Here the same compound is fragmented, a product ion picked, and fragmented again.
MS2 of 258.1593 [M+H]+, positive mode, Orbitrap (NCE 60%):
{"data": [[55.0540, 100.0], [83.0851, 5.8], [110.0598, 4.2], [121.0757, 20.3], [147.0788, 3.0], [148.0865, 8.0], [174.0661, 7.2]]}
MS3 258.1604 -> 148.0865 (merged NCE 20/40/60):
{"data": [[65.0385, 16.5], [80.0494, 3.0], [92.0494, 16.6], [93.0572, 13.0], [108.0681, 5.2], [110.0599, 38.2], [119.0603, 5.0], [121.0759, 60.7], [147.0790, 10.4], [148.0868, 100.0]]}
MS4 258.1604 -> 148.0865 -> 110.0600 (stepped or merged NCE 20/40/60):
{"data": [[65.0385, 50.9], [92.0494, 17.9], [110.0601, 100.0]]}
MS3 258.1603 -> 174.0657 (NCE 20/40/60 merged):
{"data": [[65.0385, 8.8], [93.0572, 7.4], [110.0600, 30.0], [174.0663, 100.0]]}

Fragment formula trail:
C15H20N3O+ -(C7H10O)-> C8H10N3+
C15H20N3O+ -(C6H12)-> C9H8N3O+
Q: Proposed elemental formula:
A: C15H19N3O
Q: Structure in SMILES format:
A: O=C(Nc1cnc2c(C)cccn12)C(C)C1CCC1
